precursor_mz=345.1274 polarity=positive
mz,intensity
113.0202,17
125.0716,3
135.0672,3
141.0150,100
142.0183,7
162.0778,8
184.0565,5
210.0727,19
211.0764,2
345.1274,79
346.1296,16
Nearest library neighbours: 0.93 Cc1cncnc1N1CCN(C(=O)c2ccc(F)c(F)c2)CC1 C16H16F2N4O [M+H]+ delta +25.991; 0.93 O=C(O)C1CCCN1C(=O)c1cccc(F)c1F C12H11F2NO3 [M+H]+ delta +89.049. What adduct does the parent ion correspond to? [M+H]+. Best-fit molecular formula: C16H14F2N6O. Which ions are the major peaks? 210.0727 C11H10F2NO+, 162.0778 C7H8N5+, 141.0150 C7H3F2O+. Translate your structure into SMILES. O=C(c1ccc(F)cc1F)N1CCN(c2ncnc3nc[nH]c23)CC1. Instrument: Bruker timsTOF Pro 2. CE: 20/40/60 eV combined. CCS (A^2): 183.6.
